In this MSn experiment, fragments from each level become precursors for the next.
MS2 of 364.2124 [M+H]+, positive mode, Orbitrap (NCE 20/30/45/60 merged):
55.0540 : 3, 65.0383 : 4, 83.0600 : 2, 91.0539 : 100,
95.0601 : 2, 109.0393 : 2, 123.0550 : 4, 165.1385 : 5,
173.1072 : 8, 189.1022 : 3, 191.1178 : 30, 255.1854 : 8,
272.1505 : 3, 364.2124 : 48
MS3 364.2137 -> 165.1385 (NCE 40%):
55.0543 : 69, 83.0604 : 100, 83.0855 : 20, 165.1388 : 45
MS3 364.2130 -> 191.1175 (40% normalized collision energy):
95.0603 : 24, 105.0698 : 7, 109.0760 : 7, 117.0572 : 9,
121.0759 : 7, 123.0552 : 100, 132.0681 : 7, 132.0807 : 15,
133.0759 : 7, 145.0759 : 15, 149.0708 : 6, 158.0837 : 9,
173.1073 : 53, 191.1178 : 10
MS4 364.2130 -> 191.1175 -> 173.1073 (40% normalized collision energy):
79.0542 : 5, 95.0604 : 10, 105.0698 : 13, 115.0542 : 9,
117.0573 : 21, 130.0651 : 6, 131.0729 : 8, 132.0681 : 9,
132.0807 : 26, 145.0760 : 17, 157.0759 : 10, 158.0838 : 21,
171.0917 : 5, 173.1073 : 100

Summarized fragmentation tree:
C21H26N5O+ -(C11H9N3O)-> C10H17N2+
C21H26N5O+ -(C10H11N3)-> C11H15N2O+ -(H2O)-> C11H13N2+
Question: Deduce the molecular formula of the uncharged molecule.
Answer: C21H25N5O
Question: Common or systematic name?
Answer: N-(1-benzyl-1H-pyrazol-4-yl)-3-cyclohexyl-1-methyl-1H-pyrazole-4-carboxamide
Question: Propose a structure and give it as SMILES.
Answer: Cn1cc(C(=O)Nc2cnn(Cc3ccccc3)c2)c(C2CCCCC2)n1
